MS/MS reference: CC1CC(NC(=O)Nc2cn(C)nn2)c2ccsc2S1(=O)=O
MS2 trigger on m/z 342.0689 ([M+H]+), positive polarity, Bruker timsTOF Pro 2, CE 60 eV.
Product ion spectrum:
LOW ABUNDANCE, <5%: 77.038; 69.045 [C3H5N2+]; 122.019; 156.977 [C6H5OS2+]; 93.070; 134.019 [C8H6S+] | LESS ABUNDANT, 5-30%: 139.975 [C6H4S2+]; 97.011 [C5H5S+]; 99.067 [C3H7N4+]; 137.041 [C8H9S+]; 121.011; 137.023; 103.054 | ABUNDANT, >30%: 135.027 [C8H7S+]; 125.046 [C4H5N4O+]; 91.055
